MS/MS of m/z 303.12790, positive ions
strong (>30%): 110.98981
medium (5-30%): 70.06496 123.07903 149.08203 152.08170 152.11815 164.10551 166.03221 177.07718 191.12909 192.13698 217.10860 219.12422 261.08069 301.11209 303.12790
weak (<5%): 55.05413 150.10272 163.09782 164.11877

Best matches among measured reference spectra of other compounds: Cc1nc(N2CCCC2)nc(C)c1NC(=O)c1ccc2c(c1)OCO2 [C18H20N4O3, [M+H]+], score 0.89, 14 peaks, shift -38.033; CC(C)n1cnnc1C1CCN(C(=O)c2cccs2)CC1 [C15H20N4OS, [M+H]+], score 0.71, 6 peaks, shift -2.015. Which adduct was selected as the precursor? [M+H]+. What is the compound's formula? C15H18N4OS. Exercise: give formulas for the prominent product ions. 192.13698 C10H16N4+, 177.07718 C8H9N4O+, 110.98981 C5H3OS+. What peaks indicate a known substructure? 70.06496 = pyrrolinium (proline/pyrrolidine immonium). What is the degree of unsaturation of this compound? 9. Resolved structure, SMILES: Cc1nc(N2CCCC2)nc(C)c1NC(=O)c1cccs1. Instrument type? Orbitrap ID-X. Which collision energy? NCE 60.
